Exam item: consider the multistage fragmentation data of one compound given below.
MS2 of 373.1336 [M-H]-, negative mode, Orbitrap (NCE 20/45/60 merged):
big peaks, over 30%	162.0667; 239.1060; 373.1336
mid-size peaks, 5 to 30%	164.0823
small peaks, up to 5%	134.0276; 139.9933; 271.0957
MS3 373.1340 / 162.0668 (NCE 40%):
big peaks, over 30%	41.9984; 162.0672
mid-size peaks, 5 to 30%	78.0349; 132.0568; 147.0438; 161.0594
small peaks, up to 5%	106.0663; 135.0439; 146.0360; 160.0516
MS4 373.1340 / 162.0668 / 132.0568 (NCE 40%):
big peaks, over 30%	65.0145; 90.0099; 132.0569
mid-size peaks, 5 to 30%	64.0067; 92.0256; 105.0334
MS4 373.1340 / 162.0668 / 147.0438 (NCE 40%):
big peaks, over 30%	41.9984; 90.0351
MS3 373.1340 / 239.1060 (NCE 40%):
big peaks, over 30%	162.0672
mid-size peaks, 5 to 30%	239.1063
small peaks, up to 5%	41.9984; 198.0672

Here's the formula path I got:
C18H21N4O3S-, minus C10H13NO2S gives C8H8N3O-, minus CH2O gives C7H6N3-
C18H21N4O3S-, minus C10H13NO2S gives C8H8N3O-, minus CH3 gives C7H5N3O-
C18H21N4O3S-, minus C4H8NO2S gives C14H13N3O-
Question: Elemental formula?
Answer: C18H22N4O3S
Question: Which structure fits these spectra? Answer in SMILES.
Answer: Cc1c(NC(=O)c2ccc(S(=O)(=O)N3CCCC3)cc2)n[nH]c1C1CC1
